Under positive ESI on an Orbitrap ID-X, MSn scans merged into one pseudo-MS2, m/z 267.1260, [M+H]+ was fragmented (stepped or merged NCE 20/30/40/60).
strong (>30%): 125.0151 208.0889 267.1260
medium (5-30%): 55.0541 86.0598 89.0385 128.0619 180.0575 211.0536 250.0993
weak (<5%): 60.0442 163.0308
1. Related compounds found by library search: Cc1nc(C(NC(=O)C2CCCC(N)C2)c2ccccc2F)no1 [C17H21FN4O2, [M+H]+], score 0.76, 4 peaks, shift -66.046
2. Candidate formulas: C11H22O5S (-0.3 ppm), C14H19ClN2O (+0.5 ppm), C9H16F2N4O3 (-1.2 ppm), C12H23FOS2 (+4.8 ppm); 8 CHNOPSFCl formulas within 5 ppm
3. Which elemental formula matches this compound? C14H19ClN2O
4. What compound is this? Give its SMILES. c1cc(Cl)ccc1CC1CC(NC(C)=O)CCN1
